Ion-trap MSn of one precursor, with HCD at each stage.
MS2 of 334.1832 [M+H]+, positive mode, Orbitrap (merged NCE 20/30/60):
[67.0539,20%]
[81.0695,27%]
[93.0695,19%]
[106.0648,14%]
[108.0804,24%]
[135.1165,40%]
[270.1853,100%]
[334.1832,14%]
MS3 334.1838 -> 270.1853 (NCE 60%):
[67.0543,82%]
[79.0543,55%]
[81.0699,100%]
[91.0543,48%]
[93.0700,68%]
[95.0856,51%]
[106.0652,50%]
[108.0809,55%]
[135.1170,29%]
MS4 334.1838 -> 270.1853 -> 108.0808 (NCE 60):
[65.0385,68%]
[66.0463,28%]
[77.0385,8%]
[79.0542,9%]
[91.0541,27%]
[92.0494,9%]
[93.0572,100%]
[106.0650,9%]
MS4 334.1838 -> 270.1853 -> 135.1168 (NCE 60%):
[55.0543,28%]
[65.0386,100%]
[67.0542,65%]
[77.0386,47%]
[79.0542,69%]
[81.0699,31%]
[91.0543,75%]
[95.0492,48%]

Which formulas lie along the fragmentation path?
C19H28NO2S+ -(CH4OS)-> C18H24NO+ -(C11H14O)-> C7H10N+
C19H28NO2S+ -(CH4OS)-> C18H24NO+ -(C8H9NO)-> C10H15+
Identify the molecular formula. C19H27NO2S
Give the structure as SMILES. c1c(C[S+](C)[O-])cccc1NC(=O)C1CCC2CCCCC2C1
